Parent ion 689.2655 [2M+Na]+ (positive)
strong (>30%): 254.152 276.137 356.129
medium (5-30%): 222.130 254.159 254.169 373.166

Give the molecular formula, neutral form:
C18H23NO3S
Fragment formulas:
276.137 C17H19NNaO+
2D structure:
COC(CNc1ccccc1CS(C)(=O)=O)Cc1ccccc1
Which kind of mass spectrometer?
Bruker timsTOF Pro 2
Which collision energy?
40 eV
